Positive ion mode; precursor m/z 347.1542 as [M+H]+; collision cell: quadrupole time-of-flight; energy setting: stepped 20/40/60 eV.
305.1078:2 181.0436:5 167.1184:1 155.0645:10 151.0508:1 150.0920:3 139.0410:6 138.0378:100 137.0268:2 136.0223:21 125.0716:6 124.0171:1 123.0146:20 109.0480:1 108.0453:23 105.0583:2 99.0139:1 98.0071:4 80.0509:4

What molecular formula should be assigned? C17H22N4O2S
Top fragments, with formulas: 155.0645 C7H11N2S+, 138.0378 C7H8NS+, 136.0223 C7H6NS+, 123.0146 C6H5NS+, 108.0453 C6H6NO+
Functional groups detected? urea; pyridine; thiazole
Inferred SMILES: CC(C)Oc1ncccc1CNC(=O)NC(c1nccs1)C1CC1
Which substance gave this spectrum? 3-[cyclopropyl(1,3-thiazol-2-yl)methyl]-1-{[2-(propan-2-yloxy)pyridin-3-yl]methyl}urea
